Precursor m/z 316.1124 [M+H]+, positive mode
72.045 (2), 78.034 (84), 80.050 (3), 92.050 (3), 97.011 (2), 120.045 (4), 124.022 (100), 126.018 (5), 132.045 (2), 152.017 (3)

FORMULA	C16H17N3O2S
SMILES	CN(C)C(=O)c1ccc(NC(=O)CSc2ccccn2)cc1
INSTRUMENT	Bruker timsTOF Pro 2
COLLISION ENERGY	60 eV
CCS	181.1
